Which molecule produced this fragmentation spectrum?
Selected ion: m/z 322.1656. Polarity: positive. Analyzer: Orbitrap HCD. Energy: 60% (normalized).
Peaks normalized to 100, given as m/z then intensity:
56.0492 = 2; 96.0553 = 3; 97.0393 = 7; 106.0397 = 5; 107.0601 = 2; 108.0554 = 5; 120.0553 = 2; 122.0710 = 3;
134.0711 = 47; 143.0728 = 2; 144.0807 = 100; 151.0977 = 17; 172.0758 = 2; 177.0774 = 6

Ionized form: [M+H]+. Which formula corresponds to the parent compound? C18H19N5O. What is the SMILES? n1(C)cc(CC(=O)N2CC(Nc3ncccn3)C2)c2ccccc21.
